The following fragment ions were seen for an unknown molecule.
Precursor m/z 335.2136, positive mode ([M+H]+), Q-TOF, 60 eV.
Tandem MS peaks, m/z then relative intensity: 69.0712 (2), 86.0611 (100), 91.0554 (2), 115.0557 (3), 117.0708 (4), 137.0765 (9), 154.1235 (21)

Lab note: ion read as [M+H]+, so M = 335.2136 - 1.0073 = 334.2063 Da.
Within 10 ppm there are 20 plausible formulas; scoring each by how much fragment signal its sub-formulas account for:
C19H27FN2O2 +2.0 ppm, 100%
C11H26N8O4 -4.1 ppm, 94%
C22H26N2O +5.4 ppm, 94%
C12H24F2N8O +6.6 ppm, 100%
Although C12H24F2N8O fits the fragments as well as C19H27FN2O2 does, the formula is C19H27FN2O2 (+2.0 ppm, RDBE 7).
Which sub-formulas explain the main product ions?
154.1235 C9H16NO+, loss of C10H12FNO
137.0765 C9H10F+, loss of C10H18N2O2
86.0611 C4H8NO+, loss of C15H20FNO
Product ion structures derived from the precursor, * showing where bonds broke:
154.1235 *C1COCCN1C1CCCC1
137.0765 *CCc1ccc(F)cc1C
86.0611 *C1COCCN1*
The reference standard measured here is 4-cyclopentyl-N-[2-(4-fluoro-2-methylphenyl)ethyl]morpholine-3-carboxamide, C19H27FN2O2, Cc1cc(F)ccc1CCNC(=O)C1COCCN1C1CCCC1.
